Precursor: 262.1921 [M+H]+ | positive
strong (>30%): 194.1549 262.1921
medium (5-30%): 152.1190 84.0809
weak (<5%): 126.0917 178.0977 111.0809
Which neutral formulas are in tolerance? C12H24FN3O2 (-1.7 ppm), C15H23N3O (+2.7 ppm), C13H28NO2P (-3.6 ppm); 5 CHNOPSFCl formulas within 10 ppm. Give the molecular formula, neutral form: C15H23N3O. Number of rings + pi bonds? 6. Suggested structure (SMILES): CC(CC(=O)N1CCCC1Cn1cccn1)C1CC1. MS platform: Bruker timsTOF Pro 2. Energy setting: 20 eV. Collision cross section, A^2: 161.1.
